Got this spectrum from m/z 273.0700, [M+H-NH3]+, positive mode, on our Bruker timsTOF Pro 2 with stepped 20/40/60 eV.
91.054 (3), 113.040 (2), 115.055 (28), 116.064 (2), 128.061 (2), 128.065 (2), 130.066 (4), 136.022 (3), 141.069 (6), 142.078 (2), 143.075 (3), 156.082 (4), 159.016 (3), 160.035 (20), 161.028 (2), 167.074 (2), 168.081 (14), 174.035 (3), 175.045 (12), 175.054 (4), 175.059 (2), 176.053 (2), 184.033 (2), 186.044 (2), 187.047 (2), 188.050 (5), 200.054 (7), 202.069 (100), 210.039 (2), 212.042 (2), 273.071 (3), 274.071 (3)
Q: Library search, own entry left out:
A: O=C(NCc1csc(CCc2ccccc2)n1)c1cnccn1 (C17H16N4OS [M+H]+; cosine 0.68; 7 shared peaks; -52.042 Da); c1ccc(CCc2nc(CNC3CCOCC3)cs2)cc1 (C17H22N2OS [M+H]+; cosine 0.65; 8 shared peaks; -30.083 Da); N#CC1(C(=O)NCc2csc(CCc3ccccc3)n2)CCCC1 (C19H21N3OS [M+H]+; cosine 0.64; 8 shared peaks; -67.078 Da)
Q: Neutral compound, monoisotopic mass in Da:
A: 289.0885
Q: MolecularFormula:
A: C14H15N3O2S
Q: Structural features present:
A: amide; imide; aniline nitrogen; urea; benzene ring; thiophene
Q: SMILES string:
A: CC(Nc1cccc(-c2ccsc2)c1)C(=O)NC(N)=O
